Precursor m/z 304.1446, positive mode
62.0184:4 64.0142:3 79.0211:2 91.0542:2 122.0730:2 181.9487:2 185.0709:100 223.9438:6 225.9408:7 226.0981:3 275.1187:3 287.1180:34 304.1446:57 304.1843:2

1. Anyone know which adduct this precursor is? [M+H-H2O]+
2. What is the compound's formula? C19H19N3O2
3. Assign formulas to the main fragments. 287.1180 C19H15N2O+; 185.0709 C11H9N2O+
4. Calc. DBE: 12
5. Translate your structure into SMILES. OC(CNCc1cccc(Oc2ncccn2)c1)c1ccccc1
6. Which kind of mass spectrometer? Orbitrap ID-X
7. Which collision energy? NCE 20
